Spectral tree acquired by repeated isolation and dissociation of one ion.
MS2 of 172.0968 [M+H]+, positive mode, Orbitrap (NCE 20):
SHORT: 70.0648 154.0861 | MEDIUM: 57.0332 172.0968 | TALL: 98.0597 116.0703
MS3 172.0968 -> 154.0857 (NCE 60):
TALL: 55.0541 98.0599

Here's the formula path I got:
C8H14NO3+ -(H2O)-> C8H12NO2+
Q: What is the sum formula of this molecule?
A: C8H13NO3
Q: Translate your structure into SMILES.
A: CCC(=O)N1CCC(C(=O)O)C1
